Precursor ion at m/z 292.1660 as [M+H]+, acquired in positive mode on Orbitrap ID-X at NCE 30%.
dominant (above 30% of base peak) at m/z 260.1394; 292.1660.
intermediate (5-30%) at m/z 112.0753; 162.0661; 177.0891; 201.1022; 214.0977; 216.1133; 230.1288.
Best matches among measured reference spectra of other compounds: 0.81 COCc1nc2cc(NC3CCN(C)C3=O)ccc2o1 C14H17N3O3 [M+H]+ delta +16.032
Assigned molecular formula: C15H21N3O3
Neutral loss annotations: CH4O (methanol) to 260.1394
Which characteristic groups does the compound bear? methoxy; pyridine
Connectivity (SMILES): COC1(CNc2cc(C)nc3onc(C)c23)CCOCC1
